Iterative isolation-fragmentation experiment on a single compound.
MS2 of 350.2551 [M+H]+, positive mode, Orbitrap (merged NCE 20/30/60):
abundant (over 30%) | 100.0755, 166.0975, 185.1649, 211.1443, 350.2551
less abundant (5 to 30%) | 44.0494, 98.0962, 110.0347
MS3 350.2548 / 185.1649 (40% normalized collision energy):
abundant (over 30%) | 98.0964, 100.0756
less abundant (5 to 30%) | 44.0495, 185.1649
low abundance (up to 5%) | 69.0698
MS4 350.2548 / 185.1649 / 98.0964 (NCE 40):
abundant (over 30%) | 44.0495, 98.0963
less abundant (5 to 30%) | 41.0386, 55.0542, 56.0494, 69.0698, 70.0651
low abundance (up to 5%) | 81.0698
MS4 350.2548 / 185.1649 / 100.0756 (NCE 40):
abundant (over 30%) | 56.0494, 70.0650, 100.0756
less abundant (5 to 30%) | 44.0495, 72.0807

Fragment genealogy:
C18H32N5O2+, minus C8H11N3O gives C10H21N2O+, minus C4H9NO gives C6H12N+
C18H32N5O2+, minus C8H11N3O gives C10H21N2O+, minus C5H11N gives C5H10NO+
1. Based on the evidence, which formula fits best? C18H31N5O2
2. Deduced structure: CC(C)(C)n1cc(NC(=O)N2CCCC(CN3CCOCC3)C2)cn1
